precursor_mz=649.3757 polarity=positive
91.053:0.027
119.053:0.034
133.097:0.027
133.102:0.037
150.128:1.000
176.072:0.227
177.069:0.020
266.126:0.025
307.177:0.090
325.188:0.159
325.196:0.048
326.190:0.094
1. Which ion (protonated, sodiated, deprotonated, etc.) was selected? [2M+H]+
2. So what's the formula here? C20H24N2O2
3. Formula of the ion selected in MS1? C40H49N4O4+
4. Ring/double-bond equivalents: 10
5. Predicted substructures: amide, benzene ring
6. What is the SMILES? Cc1cccc(C(=O)NCC(=O)NC(C)CCc2ccccc2)c1
7. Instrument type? Bruker timsTOF Pro 2
8. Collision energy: 40 eV
9. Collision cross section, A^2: 253.7
